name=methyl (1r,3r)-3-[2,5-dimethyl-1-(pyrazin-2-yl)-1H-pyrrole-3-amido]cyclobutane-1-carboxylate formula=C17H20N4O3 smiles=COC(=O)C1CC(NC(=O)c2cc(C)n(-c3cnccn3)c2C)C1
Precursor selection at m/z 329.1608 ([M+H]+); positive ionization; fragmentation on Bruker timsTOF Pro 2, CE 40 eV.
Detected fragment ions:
strong (>30%): 174.1032 200.0825
medium (5-30%): 94.0661 133.0766 147.0924 157.0742 158.0725 159.0795
weak (<5%): 71.0502 80.0506 81.0343 113.0607 118.0525 130.0655 131.0625 132.0690 172.0875
Collision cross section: 186.8
